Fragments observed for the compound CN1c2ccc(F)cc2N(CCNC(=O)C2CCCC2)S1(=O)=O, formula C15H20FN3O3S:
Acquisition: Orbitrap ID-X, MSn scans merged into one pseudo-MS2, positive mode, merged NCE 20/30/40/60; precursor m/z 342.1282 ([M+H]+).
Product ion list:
69.070[100%]
83.029[23%]
97.065[22%]
110.040[14%]
111.048[7%]
124.056[12%]
137.051[86%]
138.059[40%]
140.107[8%]
149.051[26%]
150.059[13%]
153.082[72%]
164.074[8%]
165.082[60%]
246.071[78%]
342.128[13%]
